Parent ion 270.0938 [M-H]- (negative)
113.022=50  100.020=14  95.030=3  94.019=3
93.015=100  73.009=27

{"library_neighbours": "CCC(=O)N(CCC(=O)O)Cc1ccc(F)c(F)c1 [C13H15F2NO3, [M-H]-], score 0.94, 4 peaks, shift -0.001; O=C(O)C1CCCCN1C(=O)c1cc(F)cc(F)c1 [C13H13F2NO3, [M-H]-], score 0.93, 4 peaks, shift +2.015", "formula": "C13H15F2NO3", "groups": "carboxylic acid; amide; benzene ring; aryl fluoride", "smiles": "CCC(=O)N(CCC(=O)O)Cc1cccc(F)c1F", "instrument": "Bruker timsTOF Pro 2", "collision_energy": "60 eV", "ccs": "162.0"}
